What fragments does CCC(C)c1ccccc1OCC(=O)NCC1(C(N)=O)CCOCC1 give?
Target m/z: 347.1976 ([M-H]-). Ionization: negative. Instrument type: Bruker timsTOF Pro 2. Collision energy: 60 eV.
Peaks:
# m/z (Th);height;assignment
98.061;4;C5H8NO-
108.045;5;C6H6NO-
110.062;13;C6H8NO-
120.059;4;C8H8O-
126.056;2;C6H8NO2-
128.071;5;C6H10NO2-
149.098;100;C10H13O-
Ion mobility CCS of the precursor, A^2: 187.0
